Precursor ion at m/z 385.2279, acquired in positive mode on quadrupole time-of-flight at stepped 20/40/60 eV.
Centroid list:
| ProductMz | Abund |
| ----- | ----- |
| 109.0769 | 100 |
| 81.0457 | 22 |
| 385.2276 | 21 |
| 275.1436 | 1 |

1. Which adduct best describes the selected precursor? [M+H]+
2. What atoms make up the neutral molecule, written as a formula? C18H32N4O3S
3. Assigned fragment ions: 109.0769 C6H9N2+, 81.0457 C4H5N2+
4. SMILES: CCn1cc(CN2CCCN(S(=O)(=O)CCC3CCOCC3)CC2)cn1
